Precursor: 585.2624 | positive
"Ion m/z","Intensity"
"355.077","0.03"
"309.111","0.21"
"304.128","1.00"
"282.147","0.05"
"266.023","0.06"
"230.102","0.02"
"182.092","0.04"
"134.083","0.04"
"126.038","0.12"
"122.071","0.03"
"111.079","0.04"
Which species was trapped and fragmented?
[2M+Na]+
Q: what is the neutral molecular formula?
C13H19N3O4
SMILES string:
Cc1nnc(COC2CN(C(=O)C3CCCOC3)C2)o1
Which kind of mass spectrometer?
Bruker timsTOF Pro 2
Energy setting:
stepped 20/40/60 eV
Collision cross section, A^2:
227.7
